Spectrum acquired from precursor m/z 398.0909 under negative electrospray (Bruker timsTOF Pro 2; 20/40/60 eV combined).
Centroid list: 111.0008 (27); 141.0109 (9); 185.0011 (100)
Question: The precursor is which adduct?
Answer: [M-H]-
Question: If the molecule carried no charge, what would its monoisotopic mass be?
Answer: 399.0986
Question: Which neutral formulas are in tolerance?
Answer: C20H18ClN3O4 (-1.0 ppm), C9H24F2N5O4PS2 (+1.6 ppm), C12H20Cl2FN7O3 (-1.7 ppm), C16H25ClF2NO2PS (-4.6 ppm); 173 CHNOPSFCl formulas within 10 ppm
Question: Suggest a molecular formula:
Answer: C20H18ClN3O4
Question: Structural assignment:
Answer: COc1ccc(C(=O)N2CCOCC2c2nc(-c3ccccc3)no2)cc1Cl
